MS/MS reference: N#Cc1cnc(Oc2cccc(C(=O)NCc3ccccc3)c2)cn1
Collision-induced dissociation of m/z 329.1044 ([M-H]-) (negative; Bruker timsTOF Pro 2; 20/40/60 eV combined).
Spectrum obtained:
(92.026, 12) "C4H2N3-"; (116.025, 15); (118.030, 8) "C7H4NO-"; (120.021, 41) "C5H2N3O-"; (166.041, 11) "C10H4N3-"; (194.036, 20) "C11H4N3O-"; (196.051, 13) "C11H6N3O-"; (222.031, 31) "C12H4N3O2-"; (223.038, 17) "C12H5N3O2-"; (237.042, 17) "C12H5N4O2-"; (238.048, 14) "C12H6N4O2-"; (250.088, 10); (275.083, 18); (299.095, 9); (302.093, 23) "C18H12N3O2-"; (329.104, 100) "C19H13N4O2-"
Ion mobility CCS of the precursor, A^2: 175.9
